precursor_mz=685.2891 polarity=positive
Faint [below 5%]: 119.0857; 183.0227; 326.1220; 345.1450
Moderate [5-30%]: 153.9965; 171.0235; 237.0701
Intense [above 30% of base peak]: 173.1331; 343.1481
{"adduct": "[2M+H]+", "neutral_mass": "342.1402", "formula": "C19H22N2O2S", "fragments": "173.1331 C13H17+; 153.9965 C6H4NO2S+", "smiles": "Cc1cccc(C2CCCCN2C(=O)c2cc(C(N)=O)cs2)c1C", "instrument": "Bruker timsTOF Pro 2", "collision_energy": "40 eV", "ccs": "247.8"}
